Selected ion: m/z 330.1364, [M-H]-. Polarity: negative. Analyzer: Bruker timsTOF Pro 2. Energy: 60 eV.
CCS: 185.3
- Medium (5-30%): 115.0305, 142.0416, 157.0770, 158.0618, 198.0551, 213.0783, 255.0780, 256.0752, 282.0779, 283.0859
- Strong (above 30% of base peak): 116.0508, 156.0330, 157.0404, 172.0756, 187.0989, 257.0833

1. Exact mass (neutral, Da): 331.1433
2. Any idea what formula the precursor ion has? C19H16N5O-
3. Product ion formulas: 257.0833 C16H9N4-, 157.0404 C9H5N2O-, 116.0508 C8H6N-
4. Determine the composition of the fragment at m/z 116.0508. C8H6N-
5. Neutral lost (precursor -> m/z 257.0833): C3H7NO
6. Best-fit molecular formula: C19H17N5O
7. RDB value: 14
8. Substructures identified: amide, nitrile, benzene ring
9. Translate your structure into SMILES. CCc1n[nH]c(-c2ccccc2NC(=O)c2ccc(CC#N)cc2)n1
